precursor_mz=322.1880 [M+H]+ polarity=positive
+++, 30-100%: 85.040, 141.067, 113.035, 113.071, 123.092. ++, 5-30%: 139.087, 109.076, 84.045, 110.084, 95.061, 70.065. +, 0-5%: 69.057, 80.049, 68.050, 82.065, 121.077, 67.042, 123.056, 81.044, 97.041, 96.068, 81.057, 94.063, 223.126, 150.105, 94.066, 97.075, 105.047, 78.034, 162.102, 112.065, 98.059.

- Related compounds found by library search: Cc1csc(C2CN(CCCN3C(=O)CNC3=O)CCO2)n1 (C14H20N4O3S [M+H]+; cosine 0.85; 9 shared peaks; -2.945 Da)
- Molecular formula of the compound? C15H23N5O3
- What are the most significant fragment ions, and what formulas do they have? 141.067 C6H9N2O2+, 123.092 C7H11N2+, 113.071 C5H9N2O+, 113.035 C4H5N2O2+, 85.040 C3H5N2O+
- Structure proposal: Cc1n[nH]c(C)c1C1COCCN1CCCN1C(=O)CNC1=O
- Instrument: Bruker timsTOF Pro 2
- Collision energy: 60 eV
- Collision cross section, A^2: 172.8
